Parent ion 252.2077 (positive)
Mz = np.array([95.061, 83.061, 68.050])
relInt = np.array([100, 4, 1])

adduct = [M+H]+
formula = C14H25N3O
fragments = 95.061 C5H7N2+, 83.061 C4H7N2+
groups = secondary amine, pyrazole
name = {[(2S,3R)-2-tert-butyloxolan-3-yl]methyl}[(1-methyl-1H-pyrazol-5-yl)methyl]amine
smiles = Cn1nccc1CNCC1CCOC1C(C)(C)C
instrument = Bruker timsTOF Pro 2
collision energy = 40 eV
ccs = 160.6
